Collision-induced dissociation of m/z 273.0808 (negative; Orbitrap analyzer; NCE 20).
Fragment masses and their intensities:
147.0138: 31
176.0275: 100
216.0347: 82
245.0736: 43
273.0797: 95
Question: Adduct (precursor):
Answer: [M-H]-
Question: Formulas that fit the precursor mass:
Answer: C12H16ClFN2O2 (-1.3 ppm), C13H14N4OS (-2.8 ppm), C14H15N2O2P (+3.5 ppm); 15 CHNOPSFCl formulas within 5 ppm
Question: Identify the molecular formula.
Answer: C13H14N4OS
Question: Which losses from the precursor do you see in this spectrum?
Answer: N2 (nitrogen) to 245.0736
Question: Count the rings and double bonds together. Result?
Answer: 9
Question: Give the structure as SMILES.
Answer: O=C(Nc1snnc1-c1ccccc1)C1CCCN1
